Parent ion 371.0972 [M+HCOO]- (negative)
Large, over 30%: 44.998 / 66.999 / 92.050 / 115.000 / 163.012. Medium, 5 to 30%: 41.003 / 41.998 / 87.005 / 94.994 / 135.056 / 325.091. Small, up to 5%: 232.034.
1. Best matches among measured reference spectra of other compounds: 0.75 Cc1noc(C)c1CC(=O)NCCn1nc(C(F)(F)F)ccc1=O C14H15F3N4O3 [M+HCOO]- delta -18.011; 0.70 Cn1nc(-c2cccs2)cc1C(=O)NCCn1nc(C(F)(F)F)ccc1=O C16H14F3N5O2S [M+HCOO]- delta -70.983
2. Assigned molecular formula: C14H13F3N4O2
3. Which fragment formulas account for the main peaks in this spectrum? 325.091 C14H12F3N4O2-; 163.012 C5H2F3N2O-; 92.050 C6H6N-
4. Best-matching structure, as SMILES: O=C(NCCn1nc(C(F)(F)F)ccc1=O)Nc1ccccc1
5. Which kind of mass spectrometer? Orbitrap ID-X, MSn scans merged into one pseudo-MS2
6. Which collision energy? stepped or merged NCE 15/20/40/60
